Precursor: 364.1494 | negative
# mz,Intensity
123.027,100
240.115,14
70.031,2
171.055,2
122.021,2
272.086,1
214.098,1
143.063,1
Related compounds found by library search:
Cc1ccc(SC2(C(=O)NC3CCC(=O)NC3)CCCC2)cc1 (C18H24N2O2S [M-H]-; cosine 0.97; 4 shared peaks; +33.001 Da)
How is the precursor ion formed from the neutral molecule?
[M-H]-
Exact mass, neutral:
365.1562
Possible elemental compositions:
C21H23N3OS (+1.4 ppm), C18H21F6N (-3.1 ppm), C20H22F3NO2 (-9.8 ppm); 68 CHNOPSFCl formulas within 10 ppm
What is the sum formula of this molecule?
C21H23N3OS
Precursor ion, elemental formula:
C21H22N3OS-
Molecular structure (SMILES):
Cc1nn(-c2ccccc2)c(C)c1NC(=O)CCSCc1ccccc1
Instrument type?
Bruker timsTOF Pro 2
Collision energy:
40 eV
CCS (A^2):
196.1
